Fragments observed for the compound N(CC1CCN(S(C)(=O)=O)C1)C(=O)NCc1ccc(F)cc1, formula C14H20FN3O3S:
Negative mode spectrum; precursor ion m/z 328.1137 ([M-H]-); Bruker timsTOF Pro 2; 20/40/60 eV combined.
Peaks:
dominant (>30%): 177.0699, 328.1129 | intermediate (5-30%): 78.9862, 93.9977, 150.0362, 175.0552, 250.1345 | minor (<5%): 95.0315, 122.0408, 148.0420, 203.0507, 285.1119
Ion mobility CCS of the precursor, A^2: 174.8
